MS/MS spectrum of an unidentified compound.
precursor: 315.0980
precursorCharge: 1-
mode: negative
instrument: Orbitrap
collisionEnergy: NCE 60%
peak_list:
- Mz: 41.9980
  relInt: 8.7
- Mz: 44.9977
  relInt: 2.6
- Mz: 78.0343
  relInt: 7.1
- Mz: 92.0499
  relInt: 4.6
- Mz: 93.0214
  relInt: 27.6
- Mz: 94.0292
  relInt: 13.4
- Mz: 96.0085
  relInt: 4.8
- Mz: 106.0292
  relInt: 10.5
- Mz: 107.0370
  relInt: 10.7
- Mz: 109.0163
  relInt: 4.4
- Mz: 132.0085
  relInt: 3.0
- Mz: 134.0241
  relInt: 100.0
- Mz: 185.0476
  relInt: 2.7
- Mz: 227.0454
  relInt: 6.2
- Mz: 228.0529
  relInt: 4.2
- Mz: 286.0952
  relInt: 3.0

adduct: [M-H]-
formula: C16H16N2O5
smiles: c1cc(C(=O)Nc2ccc3c(c2)OCO3)cc(OCCOC)n1
